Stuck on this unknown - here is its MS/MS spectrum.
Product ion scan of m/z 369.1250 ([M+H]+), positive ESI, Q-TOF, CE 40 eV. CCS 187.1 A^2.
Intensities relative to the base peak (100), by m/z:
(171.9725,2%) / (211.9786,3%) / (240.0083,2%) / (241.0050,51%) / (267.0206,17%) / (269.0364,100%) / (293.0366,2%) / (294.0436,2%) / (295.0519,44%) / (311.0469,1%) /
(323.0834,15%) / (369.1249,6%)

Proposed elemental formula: C17H22Cl2N4O
Top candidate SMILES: C1(OCC)CCN(c2nnc(-c3ccc(Cl)cc3Cl)n2CC)CC1
What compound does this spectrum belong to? 1-[5-(2,4-dichlorophenyl)-4-ethyl-4H-1,2,4-triazol-3-yl]-4-ethoxypiperidine
